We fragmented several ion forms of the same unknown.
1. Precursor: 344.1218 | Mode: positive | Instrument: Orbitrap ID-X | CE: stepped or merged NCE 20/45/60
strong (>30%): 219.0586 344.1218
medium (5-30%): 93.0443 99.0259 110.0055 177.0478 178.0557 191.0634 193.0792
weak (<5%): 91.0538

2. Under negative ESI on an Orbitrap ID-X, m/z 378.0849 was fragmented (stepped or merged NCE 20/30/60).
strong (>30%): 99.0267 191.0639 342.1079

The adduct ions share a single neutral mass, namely 343.1145 from 344.1218 as [M+H]+, 343.1155 from 378.0849 as [M+Cl]-.
Which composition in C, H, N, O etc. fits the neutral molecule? C18H18FN3OS
Major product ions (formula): from the [M+H]+ precursor, 219.0586 C11H11N2OS+; 193.0792 C10H13N2S+; 191.0634 C10H11N2S+; 178.0557 C9H10N2S+; 177.0478 C9H9N2S+
Compound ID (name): N-(3-FLUORO-4-METHYLPHENYL)-4-(PROPAN-2-YL)-2-(1H-PYRROL-1-YL)-1,3-THIAZOLE-5-CARBOXAMIDE
What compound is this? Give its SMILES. c1(C)ccc(NC(=O)c2sc(-n3cccc3)nc2C(C)C)cc1F
